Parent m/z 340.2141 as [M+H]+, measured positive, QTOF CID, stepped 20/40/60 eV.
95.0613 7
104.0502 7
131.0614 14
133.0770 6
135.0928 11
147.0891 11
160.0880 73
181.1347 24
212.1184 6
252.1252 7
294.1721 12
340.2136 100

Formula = C19H25N5O
Smiles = CCOCC1CN(c2nc(C)cc(C)c2C#N)CC1c1cnn(C)c1
